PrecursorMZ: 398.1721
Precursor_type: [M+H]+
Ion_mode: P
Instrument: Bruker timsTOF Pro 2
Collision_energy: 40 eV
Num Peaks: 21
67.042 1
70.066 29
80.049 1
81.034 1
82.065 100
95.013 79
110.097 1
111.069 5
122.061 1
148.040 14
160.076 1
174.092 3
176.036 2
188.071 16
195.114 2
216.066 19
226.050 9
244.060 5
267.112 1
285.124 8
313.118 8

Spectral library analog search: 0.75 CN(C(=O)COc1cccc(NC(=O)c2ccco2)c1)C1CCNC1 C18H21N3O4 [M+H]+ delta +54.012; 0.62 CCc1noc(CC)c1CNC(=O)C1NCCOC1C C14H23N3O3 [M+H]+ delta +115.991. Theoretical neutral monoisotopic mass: 397.1638. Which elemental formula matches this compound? C21H23N3O5. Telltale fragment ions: 70.066 = pyrrolinium (proline/pyrrolidine immonium). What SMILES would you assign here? O=C(Nc1cccc(OCC(=O)N2CCCC2C(=O)NC2CC2)c1)c1ccco1.
